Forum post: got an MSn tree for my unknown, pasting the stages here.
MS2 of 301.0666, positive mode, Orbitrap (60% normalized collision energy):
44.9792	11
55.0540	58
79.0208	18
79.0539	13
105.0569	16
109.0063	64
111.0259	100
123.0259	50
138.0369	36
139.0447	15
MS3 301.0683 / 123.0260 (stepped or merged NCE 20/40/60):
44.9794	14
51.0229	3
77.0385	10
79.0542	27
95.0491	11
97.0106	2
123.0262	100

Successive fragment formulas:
C12H17N2O3S2+, minus C5H10N2O3S gives C7H7S+
Adduct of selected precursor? [M+H]+. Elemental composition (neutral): C12H16N2O3S2. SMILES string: O=C(CC1CC1)NS(=O)(=O)N1CCc2sccc2C1.
